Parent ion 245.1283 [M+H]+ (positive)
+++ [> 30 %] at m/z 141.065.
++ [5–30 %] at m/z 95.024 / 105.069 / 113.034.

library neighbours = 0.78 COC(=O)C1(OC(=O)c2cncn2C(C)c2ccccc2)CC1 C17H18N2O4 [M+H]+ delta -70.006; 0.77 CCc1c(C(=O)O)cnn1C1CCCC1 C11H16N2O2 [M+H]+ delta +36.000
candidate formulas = C14H16N2O2 (-0.6 ppm), C6H18ClFN6O (-1.8 ppm), C11H20ClF3 (+1.9 ppm), C9H17ClN6 (+2.9 ppm), C9H19F3N2S (-4.4 ppm); 7 CHNOPSFCl formulas within 5 ppm
formula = C14H16N2O2
precursor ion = C14H17N2O2+
fragments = 141.065 C6H9N2O2+, 113.034 C4H5N2O2+, 105.069 C8H9+
rdbe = 8
name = Etomidate
smiles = CCOC(=O)c1cncn1C(C)c1ccccc1
instrument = Orbitrap ID-X
collision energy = NCE 15
